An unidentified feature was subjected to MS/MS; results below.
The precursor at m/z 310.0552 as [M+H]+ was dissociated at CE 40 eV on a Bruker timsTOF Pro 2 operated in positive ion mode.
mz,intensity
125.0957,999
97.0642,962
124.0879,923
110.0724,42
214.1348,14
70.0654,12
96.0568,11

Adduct [M+H]+ -> M = 310.0552 - 1.0073 = 309.0479 Da
Elemental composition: C13H16BrN3O, +0.8 ppm, RDBE 7.
Main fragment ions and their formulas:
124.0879 C6H10N3+, loss of C7H7BrO
110.0724 C5H8N3+, loss of C8H9BrO
Give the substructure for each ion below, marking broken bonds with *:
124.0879 *Cc1nnc(C)n1CC
110.0724 *c1nnc(C)n1CC
Identification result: 3-[(4-bromo-2-methylphenoxy)methyl]-4-ethyl-5-methyl-4H-1,2,4-triazole (C13H16BrN3O) with SMILES CCn1c(C)nnc1COc1ccc(Br)cc1C.
